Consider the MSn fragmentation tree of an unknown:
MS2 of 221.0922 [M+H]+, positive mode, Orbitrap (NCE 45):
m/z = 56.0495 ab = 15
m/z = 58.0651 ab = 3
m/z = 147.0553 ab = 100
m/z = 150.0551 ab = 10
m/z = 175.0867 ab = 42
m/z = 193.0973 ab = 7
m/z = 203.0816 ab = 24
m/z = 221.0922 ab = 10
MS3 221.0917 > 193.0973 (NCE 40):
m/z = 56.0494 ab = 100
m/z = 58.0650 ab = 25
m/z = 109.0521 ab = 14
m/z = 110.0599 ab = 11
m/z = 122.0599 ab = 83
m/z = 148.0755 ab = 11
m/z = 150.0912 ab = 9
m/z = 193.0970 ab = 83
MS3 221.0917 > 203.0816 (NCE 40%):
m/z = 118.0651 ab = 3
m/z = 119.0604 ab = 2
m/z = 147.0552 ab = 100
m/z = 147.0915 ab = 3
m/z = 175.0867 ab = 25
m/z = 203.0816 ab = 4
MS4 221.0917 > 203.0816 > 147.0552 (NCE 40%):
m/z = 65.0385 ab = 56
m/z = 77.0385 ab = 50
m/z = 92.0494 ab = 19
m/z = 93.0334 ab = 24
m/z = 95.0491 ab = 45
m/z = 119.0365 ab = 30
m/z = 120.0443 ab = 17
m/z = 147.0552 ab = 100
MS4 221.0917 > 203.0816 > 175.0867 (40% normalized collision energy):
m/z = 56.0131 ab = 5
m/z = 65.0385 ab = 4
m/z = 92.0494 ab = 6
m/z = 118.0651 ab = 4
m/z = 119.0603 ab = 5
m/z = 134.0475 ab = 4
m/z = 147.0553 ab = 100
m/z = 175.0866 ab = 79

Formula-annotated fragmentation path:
C11H13N2O3+ -(CO)-> C10H13N2O2+
C11H13N2O3+ -(H2O)-> C11H11N2O2+ -(C3H4O)-> C8H7N2O+
C11H13N2O3+ -(H2O)-> C11H11N2O2+ -(CO)-> C10H11N2O+
Proposed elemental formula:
C11H12N2O3
Structure, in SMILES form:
O=C(O)c1cccc(N2CCCNC2=O)c1
